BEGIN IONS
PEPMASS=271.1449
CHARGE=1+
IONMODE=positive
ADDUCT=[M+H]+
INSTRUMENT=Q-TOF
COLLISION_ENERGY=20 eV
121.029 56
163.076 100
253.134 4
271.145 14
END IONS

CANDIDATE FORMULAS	C16H18N2O2 (+2.9 ppm), C8H22N4O4S (+5.4 ppm), C12H24ClFO3 (-8.1 ppm); 19 CHNOPSFCl formulas within 10 ppm
FORMULA	C16H18N2O2
SMILES	CC(C)Oc1ccc(C(=O)NCc2ccccn2)cc1
